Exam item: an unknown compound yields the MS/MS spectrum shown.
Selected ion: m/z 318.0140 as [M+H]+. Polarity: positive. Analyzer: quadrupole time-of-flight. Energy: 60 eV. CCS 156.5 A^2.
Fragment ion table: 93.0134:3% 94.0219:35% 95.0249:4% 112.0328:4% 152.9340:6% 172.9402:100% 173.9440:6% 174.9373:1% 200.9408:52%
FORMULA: C12H13BrFNO3
RDBE: 6
SMILES: CC(C)C(NC(=O)c1cc(F)ccc1Br)C(=O)O
